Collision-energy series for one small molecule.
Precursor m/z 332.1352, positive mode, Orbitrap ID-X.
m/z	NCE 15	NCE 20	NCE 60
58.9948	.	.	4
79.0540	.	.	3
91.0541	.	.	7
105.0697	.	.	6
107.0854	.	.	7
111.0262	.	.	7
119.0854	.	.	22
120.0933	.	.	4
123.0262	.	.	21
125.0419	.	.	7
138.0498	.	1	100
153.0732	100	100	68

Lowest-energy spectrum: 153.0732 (C9H13S+) on top. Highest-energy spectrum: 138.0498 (C8H10S+) on top.
ADDUCT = [M+H]+
FRAGMENTS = 153.0732 C9H13S+, 138.0498 C8H10S+, 123.0262 C7H7S+
FORMULA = C15H25NO3S2
SMILES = CC(C)(C)c1ccc(CNCC2(O)CCS(=O)(=O)CC2)s1
